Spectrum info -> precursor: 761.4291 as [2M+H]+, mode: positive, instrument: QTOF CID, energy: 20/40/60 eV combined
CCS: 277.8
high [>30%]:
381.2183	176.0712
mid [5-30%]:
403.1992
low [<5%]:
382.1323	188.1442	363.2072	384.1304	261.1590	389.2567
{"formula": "C23H28N2O3", "fragments": "381.2183 C23H29N2O3+, 188.1442 C13H18N+, 176.0712 C10H10NO2+", "smiles": "CC(=O)NCc1ccc(C(=O)N2CCCC(CO)(Cc3ccccc3)C2)cc1"}
